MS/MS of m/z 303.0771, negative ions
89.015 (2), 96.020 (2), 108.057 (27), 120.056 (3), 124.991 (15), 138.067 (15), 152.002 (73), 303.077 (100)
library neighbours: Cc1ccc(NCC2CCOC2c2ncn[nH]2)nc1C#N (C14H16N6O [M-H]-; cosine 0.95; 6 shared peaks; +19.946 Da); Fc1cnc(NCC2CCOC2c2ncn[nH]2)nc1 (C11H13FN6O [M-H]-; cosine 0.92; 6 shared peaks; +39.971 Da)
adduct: [M-H]-
neutral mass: 304.0839
formula: C13H13ClN6O
groups: nitrile; pyridine; aryl chloride
smiles: N#Cc1nc(NCC2CCOC2c2ncn[nH]2)ccc1Cl
instrument: Bruker timsTOF Pro 2
collision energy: 20/40/60 eV combined
ccs: 169.9
